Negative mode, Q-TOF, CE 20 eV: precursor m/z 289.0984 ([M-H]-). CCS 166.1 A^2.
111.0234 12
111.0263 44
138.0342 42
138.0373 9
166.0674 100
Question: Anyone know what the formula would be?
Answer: C15H15FN2O3
Question: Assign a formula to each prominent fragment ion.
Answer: 166.0674 C9H9FNO-, 138.0373 C7H5FNO-, 111.0263 C6H4FO-, 111.0234 C9H3-
Question: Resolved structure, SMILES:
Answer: C1COc2ccc(F)cc2C1NC(=O)NCc1ccoc1
